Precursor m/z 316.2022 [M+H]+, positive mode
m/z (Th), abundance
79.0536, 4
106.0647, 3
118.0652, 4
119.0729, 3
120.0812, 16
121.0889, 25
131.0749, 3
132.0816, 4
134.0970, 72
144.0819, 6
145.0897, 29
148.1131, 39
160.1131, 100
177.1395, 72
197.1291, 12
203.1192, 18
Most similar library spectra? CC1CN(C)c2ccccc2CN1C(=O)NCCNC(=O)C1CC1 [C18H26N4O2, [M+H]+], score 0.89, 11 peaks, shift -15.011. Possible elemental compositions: C18H25N3O2 (+0.8 ppm), C13H28F3N3S (-2.2 ppm), C13H25F4N3O (+4.9 ppm), C8H26FN9OS (-5.0 ppm); 19 CHNOPSFCl formulas within 10 ppm. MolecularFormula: C18H25N3O2. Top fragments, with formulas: 203.1192 C12H15N2O+, 177.1395 C11H17N2+, 160.1131 C11H14N+, 148.1131 C10H14N+, 145.0897 C10H11N+, 134.0970 C9H12N+, 121.0889 C8H11N+, 120.0812 C8H10N+. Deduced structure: CC1CN(C)c2ccccc2CN1C(=O)NC1CC2CCC1O2. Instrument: Bruker timsTOF Pro 2. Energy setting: 40 eV. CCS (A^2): 171.5.
